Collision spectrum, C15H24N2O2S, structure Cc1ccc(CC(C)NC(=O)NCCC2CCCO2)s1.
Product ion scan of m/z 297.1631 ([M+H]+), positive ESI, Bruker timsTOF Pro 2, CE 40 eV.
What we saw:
# Mass, Abund, Annotation
77.039, 3, 
79.055, 10, C6H7+
81.071, 34, C6H9+
97.012, 5, C5H5S+
97.066, 10, C6H9O+
99.027, 4, C5H7S+
99.082, 11, C6H11O+
105.070, 6, 
111.027, 71, C6H7S+
116.108, 53, C6H14NO+
124.035, 4, C7H8S+
139.058, 100, C8H11S+
